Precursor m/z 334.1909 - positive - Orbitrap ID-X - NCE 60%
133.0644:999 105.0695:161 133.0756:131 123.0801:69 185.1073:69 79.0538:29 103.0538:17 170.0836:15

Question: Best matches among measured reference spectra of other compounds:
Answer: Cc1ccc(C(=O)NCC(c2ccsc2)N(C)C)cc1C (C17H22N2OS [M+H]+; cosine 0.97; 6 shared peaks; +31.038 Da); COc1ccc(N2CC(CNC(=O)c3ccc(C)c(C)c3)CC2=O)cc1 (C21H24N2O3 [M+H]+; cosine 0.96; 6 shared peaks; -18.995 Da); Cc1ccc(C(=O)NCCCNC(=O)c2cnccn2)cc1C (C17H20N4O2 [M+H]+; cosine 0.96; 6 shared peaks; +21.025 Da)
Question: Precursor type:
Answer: [M+H]+
Question: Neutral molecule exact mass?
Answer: 333.1841
Question: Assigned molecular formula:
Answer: C21H23N3O
Question: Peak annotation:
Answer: 185.1073 C12H13N2+, 133.0756 C8H9N2+, 133.0644 C9H9O+, 105.0695 C8H9+
Question: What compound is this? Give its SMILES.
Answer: Cc1ccc(C(=O)N2CCCC(c3nc4ccccc4[nH]3)C2)cc1C
